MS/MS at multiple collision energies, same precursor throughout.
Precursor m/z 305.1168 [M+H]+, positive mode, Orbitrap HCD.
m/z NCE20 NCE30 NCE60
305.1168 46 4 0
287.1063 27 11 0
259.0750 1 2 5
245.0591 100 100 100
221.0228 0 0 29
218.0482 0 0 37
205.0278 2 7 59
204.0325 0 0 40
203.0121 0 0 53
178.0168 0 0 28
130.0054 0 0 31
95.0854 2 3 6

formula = C15H17ClN4O
name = 7-chloro-2-[2-(2-hydroxypropyl)pyrrolidin-1-yl]imidazo[1,2-a]pyridine-3-carbonitrile
smiles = OC(C)CC1CCCN1c1nc2cc(Cl)ccn2c1C#N
